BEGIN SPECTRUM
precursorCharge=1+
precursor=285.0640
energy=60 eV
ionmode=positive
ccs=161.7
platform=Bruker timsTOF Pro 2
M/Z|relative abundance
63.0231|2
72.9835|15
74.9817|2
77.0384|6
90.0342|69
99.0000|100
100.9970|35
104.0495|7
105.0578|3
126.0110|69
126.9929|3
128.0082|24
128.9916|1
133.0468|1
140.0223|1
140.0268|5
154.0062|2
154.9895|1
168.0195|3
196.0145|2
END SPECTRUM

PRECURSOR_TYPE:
[M+H]+
Based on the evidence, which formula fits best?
C12H13ClN2O4
Characteristic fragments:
77.0384 = phenyl
Compound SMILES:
CC(=O)Nc1ccc(Cl)c(C(=O)NC(C)C(=O)O)c1
Name:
(2S)-2-[(2-chloro-5-acetamidophenyl)formamido]propanoic acid
